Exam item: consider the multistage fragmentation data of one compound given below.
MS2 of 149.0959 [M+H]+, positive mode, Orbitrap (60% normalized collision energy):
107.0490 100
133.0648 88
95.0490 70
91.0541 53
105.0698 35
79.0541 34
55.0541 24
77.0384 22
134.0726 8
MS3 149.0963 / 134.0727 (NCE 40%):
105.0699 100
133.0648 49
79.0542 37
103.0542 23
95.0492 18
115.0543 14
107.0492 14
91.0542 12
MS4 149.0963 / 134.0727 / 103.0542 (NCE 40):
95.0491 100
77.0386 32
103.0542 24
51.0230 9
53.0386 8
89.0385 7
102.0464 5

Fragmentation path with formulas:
C10H13O+, minus CH3 gives C9H10O+, minus CH3O gives C8H7+
- Which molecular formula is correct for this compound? C10H12O
- What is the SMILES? CC(C)c1cccc(=O)cc1
- Name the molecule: Nezukone
